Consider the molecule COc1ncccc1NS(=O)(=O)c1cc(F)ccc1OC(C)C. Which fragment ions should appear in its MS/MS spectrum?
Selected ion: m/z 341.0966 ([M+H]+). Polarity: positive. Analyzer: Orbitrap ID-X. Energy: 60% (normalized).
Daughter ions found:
79.041 47 C5H5N+
95.036 13 C5H5NO+
95.060 29 C5H7N2+
107.036 37 C6H5NO+
110.047 100 C5H6N2O+
123.055 37 C6H7N2O+
124.063 25 C6H8N2O+
125.071 68 C6H9N2O+
